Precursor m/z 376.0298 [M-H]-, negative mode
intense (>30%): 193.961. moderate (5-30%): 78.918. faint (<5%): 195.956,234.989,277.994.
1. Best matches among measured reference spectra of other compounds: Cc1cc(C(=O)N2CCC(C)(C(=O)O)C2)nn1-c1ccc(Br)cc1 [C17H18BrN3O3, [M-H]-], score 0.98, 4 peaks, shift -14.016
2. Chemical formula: C16H16BrN3O3
3. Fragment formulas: 277.994 C11H9BrN3O-; 78.918 Br-
4. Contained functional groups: carboxylic acid; amide; benzene ring; pyrrolidine; pyrazole; aryl bromide
5. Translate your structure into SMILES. c1cc(-n2nc(C(=O)N3CCC(C(=O)O)C3)cc2C)ccc1Br
6. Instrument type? Bruker timsTOF Pro 2
7. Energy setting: 40 eV
8. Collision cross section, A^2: 183.0
